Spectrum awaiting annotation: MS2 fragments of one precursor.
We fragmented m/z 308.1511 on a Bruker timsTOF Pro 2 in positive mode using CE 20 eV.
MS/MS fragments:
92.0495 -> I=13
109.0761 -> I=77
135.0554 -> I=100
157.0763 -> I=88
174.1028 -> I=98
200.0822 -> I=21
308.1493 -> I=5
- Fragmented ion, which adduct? [M+H]+
- Top-ranked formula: C17H17N5O
- Please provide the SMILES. O=C(NCc1ccccn1)NCc1ccccc1-n1cccn1
